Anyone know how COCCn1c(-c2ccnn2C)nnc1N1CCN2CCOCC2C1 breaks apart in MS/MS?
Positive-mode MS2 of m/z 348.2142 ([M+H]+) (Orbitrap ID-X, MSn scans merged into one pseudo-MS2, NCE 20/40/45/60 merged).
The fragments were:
[{45.0335, 0.07}  {59.0488, 0.33}  {100.0755, 0.15}  {126.0912, 0.40}  {191.1039, 0.82}  {217.1197, 1.00}  {290.1724, 0.69}  {348.2135, 0.52}]
